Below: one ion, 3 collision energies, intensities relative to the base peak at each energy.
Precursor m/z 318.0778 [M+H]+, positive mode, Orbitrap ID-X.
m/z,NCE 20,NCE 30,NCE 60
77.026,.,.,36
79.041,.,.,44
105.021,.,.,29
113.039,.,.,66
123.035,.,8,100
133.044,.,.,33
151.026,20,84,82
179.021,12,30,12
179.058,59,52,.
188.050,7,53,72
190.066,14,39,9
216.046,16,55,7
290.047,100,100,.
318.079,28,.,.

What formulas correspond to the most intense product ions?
290.047 C14H9FNO5+, 216.046 C12H7FNO2+, 179.058 C9H9NO3+, 179.021 C8H5NO4+, 151.026 C7H5NO3+, 133.044 C9H6F+, 113.039 C6H6FO+, 105.021 C6H3NO+
Composition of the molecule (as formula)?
C16H12FNO5
Candidate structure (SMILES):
CCOC(=O)c1cc(-c2ccc(Oc3ccc(F)cc3)o2)on1
